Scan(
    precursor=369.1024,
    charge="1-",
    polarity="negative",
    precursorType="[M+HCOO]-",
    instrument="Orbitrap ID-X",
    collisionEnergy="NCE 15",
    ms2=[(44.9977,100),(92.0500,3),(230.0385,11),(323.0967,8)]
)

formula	C17H16N4OS
fragments	323.0967 C17H15N4OS-, 230.0385 C11H8N3OS-
smiles	c1sc(-c2ccccn2)nc1CCNC(=O)Nc1ccccc1
